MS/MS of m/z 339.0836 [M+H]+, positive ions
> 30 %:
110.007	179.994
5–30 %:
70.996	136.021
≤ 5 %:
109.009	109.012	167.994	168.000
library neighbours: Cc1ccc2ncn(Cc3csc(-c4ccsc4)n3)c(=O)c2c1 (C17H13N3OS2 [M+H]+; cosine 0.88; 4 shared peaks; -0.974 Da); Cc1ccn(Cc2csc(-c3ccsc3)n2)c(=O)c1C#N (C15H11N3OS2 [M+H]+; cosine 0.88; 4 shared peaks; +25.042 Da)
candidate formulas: C15H18N2O3S2 (+1.3 ppm), C12H19FN2O4S2 (-2.1 ppm), C14H20ClFO4S (+2.5 ppm), C17H17Cl2FN2 (+3.1 ppm), C11H18ClF3O6 (+5.7 ppm); 107 CHNOPSFCl formulas within 10 ppm
formula: C15H18N2O3S2
smiles: s1cccc1-c1ncc(CN2CC(C)OC(C(=O)OC)C2)s1
instrument: Bruker timsTOF Pro 2
collision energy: 60 eV
ccs: 239.9
